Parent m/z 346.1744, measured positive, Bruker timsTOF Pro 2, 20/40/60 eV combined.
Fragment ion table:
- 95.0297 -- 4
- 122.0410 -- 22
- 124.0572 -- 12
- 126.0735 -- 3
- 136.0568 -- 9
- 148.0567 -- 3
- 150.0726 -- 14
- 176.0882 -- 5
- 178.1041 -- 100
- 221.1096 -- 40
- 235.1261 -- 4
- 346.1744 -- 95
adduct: [M+H]+
formula: C16H22F3N3O2
smiles: O=C(NC1CCCN(c2ccccc2F)C1)N(CCO)CC(F)F
